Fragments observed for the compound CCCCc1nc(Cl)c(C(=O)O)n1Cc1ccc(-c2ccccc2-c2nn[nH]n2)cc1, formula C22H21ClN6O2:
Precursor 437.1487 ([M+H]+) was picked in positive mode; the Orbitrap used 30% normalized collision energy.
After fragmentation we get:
207.0920	999	C14H11N2+
235.0984	516	C14H11N4+
180.0812	171
190.0655	159
203.0586	75	C8H12ClN2O2+
206.0844	68
178.0782	38
153.0701	22	C12H9+
